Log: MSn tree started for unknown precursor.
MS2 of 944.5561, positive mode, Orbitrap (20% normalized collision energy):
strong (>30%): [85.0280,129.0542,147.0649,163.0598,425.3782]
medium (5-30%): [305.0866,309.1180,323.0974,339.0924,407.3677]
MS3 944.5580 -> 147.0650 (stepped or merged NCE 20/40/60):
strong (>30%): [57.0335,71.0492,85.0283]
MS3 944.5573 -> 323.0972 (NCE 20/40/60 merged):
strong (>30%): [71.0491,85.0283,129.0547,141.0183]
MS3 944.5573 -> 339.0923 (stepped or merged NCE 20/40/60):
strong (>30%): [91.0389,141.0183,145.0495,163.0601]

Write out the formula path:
C48H82NO17+ -(C42H71NO13)-> C6H11O4+
C48H82NO17+ -(C36H63NO7)-> C12H19O10+
Which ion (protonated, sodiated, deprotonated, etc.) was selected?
[M+NH4]+
Chemical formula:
C48H78O17
Report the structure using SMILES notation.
CC1OC(OC2C(OC3C(OC4CCC5(C)C(CCC6(C)C5CC=C5C7CC(C)(C)CC(O)C7(C)CCC56C)C4(C)C)OC(C(=O)O)C(O)C3O)OC(CO)C(O)C2O)C(O)C(O)C1O
